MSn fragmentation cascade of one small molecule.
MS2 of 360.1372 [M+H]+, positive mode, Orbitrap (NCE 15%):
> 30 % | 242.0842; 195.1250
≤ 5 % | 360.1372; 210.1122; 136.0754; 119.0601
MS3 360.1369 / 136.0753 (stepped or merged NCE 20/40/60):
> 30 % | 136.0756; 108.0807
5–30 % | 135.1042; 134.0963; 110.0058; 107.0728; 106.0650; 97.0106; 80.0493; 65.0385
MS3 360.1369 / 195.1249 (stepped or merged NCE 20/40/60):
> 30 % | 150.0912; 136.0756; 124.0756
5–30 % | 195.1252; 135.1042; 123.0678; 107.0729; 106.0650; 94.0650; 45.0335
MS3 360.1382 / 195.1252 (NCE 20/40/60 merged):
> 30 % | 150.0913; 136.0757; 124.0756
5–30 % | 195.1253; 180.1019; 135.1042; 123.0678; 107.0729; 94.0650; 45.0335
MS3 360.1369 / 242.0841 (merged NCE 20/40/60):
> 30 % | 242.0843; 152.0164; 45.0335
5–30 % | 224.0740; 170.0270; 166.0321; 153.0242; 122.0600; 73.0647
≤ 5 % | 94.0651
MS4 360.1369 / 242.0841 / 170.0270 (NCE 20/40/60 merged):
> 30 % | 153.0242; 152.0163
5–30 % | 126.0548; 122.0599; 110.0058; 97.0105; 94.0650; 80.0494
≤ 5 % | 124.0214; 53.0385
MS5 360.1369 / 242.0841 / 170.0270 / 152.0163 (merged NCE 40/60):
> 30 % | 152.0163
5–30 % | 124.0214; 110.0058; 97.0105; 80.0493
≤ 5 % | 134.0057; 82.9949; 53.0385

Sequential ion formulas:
C18H22N3O3S+, minus C10H12N2O2S gives C8H10NO+
C18H22N3O3S+, minus C7H5N2OS gives C11H17NO2+
C18H22N3O3S+, minus C7H5N2OS gives C11H17NO2+
C18H22N3O3S+, minus C7H6N2 gives C11H16NO3S+, minus C4H8O gives C7H8NO2S+, minus H2O gives C7H6NOS+
formula: C18H21N3O3S
smiles: COCCCOc1ccnc(C[S+]([O-])c2nc3ccccc3[nH]2)c1C
name: Rabeprazole
